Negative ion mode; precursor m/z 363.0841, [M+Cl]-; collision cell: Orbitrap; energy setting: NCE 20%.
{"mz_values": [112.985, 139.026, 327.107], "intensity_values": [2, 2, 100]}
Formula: C14H15F3N4O2
Neutral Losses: ClH (hydrogen chloride) to 327.107
Groups: amide, benzene ring, trifluoromethyl
Smiles: O=c1[nH]nc(CNC(=O)C(C)(C)c2cccc(C(F)(F)F)c2)[nH]1
Name: 2-methyl-N-[(5-oxo-4,5-dihydro-1H-1,2,4-triazol-3-yl)methyl]-2-[3-(trifluoromethyl)phenyl]propanamide
